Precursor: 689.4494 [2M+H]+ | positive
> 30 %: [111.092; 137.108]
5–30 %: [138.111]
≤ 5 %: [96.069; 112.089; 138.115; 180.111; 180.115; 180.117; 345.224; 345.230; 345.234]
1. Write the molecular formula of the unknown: C19H28N4O2
2. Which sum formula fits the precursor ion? C38H57N8O4+
3. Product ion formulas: 345.230 C19H29N4O2+; 137.108 C8H13N2+; 111.092 C6H11N2+; 96.069 C5H8N2+
4. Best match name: 1-[1-(3-methylphenoxy)propan-2-yl]-3-[1-(1,3,5-trimethyl-1H-pyrazol-4-yl)ethyl]urea
5. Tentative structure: Cc1cccc(OCC(C)NC(=O)NC(C)c2c(C)nn(C)c2C)c1
6. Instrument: Bruker timsTOF Pro 2
7. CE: 60 eV
8. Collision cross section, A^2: 267.4
